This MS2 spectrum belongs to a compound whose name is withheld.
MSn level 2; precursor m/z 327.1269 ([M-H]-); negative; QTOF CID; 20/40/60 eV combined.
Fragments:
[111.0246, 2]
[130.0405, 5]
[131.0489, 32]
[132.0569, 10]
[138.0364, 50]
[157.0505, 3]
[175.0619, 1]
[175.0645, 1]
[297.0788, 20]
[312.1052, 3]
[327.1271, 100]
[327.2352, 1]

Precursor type [M-H]-; M(neutral) = 327.1269 + 1.0073 = 328.1342 Da.
Formula: C17H17FN4O2, +1.9 ppm, RDBE 11 (one of 51 candidates at 10 ppm).
Annotated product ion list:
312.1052 C16H13FN4O2-, loss of a methyl radical (CH3)
297.0788 C15H10FN4O2-, loss of C2H6
132.0569 C7H6N3-, loss of C10H10FNO2
131.0489 C9H7O-, loss of C8H9FN4O
130.0405 C7H4N3-, loss of C10H12FNO2
Possible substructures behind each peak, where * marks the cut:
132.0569 *c1cnc2[nH]c(C)nc2c1
131.0489 *c1cc(C(*)C)ccc1OC
130.0405 *c1cnc2[nH]c(C)nc2c1
ID: COc1ccc(C(C)NC(=O)c2cnc3[nH]c(C)nc3c2)cc1F  FORMULA: C17H17FN4O2
